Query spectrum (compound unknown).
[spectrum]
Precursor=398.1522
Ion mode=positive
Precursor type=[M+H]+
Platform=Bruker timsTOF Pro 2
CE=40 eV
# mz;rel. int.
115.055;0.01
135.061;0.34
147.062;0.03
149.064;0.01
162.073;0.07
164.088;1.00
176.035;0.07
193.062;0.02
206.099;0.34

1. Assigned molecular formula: C21H20FN3O4
2. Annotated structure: CC(=O)N1CCC(NC(=O)c2cccc3c2oc(=O)n3C)c2ccc(F)cc2C1
